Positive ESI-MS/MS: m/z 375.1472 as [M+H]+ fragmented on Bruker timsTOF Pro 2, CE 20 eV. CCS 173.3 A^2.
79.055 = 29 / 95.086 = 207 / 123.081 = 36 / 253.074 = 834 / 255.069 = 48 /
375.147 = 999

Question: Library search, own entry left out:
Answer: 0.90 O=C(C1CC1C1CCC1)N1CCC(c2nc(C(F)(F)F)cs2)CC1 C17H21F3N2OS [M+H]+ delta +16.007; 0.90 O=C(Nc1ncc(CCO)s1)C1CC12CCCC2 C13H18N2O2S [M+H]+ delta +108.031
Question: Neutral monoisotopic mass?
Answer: 374.1388
Question: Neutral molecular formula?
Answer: C16H21F3N4OS
Question: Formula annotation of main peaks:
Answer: 253.074 C8H12F3N4S+, 123.081 C8H11O+, 95.086 C7H11+
Question: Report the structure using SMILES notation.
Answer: C=CCC(CC=C)C(=O)N1CCCN(c2nnc(C(F)(F)F)s2)CC1
